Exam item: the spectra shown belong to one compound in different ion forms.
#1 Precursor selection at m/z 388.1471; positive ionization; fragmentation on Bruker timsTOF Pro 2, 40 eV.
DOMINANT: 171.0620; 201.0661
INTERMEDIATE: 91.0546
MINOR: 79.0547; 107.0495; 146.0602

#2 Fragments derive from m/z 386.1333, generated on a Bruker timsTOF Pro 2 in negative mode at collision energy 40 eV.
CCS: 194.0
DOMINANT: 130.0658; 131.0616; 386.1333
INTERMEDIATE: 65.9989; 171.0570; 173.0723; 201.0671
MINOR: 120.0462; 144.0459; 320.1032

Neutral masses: 387.1398 from 388.1471 as [M+H]+; 387.1406 from 386.1333 as [M-H]-.
formula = C20H19F2N3O3
fragments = from the [M+H]+ precursor, 201.0661 C11H9N2O2+; 171.0620 C9H9F2O+; 107.0495 C7H7O+; 91.0546 C7H7+
smiles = Cc1ccc(-n2[nH]c(C(=O)NCc3cccc(OCC(F)F)c3)cc2=O)cc1
